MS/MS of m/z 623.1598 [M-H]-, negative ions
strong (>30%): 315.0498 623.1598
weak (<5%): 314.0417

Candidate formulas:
C19H39F2O16PS (+1.0 ppm), C27H33ClN4O9S (+2.2 ppm), C28H32O16 (-3.1 ppm), C30H29ClF4N2O6 (+3.3 ppm); 532 CHNOPSFCl formulas within 5 ppm
Neutral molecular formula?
C28H32O16
Assign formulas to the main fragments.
315.0498 C16H11O7-
State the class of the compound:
Flavonoids / Flavonoid glycosides
Biosynthetic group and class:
Shikimates and Phenylpropanoids; Flavonoids
Functional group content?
phenol; alcohol; methoxy; glycoside; benzene ring
Candidate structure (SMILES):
COc1cc(-c2oc3cc(O)cc(O)c3c(=O)c2OC2OC(COC3OC(C)C(O)C(O)C3O)C(O)C(O)C2O)ccc1O
Which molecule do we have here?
Narcissoside
MS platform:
Orbitrap ID-X
Energy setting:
NCE 20%
